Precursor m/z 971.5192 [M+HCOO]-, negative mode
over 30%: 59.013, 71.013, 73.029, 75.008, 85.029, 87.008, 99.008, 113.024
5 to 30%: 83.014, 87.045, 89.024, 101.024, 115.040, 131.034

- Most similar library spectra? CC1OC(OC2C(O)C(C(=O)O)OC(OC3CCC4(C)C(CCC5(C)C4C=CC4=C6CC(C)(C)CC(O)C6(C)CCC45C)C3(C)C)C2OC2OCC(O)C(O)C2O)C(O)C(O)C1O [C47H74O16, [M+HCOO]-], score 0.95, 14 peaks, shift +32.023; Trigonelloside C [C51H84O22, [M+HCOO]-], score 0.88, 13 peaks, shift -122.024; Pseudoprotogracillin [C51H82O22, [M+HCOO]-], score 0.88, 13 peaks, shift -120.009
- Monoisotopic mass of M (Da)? 926.5239
- Formula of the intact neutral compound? C48H78O17
- What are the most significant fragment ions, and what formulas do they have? 87.008 C3H3O3-, 85.029 C4H5O2-, 73.029 C3H5O2-, 71.013 C3H3O2-, 59.013 C2H3O2-
- Which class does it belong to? Prenol lipids / Terpene glycosides
- Structure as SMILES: CC1OC(OC2C(OC3C(OC4CCC5(C)C(CCC6(C)C5CC=C5C7CC(C)(C)CC(O)C7(C)CCC56C)C4(C)C)OC(C(=O)O)C(O)C3O)OC(CO)C(O)C2O)C(O)C(O)C1O
- Family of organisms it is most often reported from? Fabaceae
- MS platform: Orbitrap ID-X
- Collision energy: 60% (normalized)
